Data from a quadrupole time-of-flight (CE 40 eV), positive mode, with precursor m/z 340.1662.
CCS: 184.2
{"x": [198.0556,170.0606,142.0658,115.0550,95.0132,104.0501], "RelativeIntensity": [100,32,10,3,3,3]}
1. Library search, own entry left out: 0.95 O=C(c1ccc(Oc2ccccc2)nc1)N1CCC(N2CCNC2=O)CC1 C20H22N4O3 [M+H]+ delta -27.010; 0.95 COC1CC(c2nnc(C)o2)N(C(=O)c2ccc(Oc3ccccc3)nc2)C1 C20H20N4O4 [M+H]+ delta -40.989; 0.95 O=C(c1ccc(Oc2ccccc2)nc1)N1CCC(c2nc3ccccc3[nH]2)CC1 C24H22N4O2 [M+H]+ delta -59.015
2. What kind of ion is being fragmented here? [M+H]+
3. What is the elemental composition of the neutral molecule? C19H21N3O3
4. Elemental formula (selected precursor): C19H22N3O3+
5. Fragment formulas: 198.0556 C12H8NO2+, 170.0606 C11H8NO+, 142.0658 C10H8N+
6. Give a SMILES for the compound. CC1CCC(C(N)=O)CN1C(=O)c1ccc(Oc2ccccc2)nc1
